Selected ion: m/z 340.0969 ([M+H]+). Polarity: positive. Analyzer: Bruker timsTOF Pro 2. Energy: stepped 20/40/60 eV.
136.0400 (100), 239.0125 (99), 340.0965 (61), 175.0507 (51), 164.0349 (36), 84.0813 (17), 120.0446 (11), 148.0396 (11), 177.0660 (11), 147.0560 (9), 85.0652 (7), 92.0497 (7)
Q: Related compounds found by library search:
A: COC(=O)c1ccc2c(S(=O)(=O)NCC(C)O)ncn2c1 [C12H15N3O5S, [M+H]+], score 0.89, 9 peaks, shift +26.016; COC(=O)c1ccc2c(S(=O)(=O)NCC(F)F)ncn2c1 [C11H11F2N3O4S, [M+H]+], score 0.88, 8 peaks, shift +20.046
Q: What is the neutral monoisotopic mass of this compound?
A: 339.0889
Q: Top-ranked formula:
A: C14H17N3O5S
Q: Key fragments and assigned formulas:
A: 239.0125 C9H7N2O4S+, 177.0660 C9H9N2O2+, 175.0507 C9H7N2O2+, 147.0560 C8H7N2O+, 84.0813 C5H10N+
Q: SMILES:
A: O1CCCC(NS(=O)(=O)c2ncn3cc(C(=O)OC)ccc23)C1
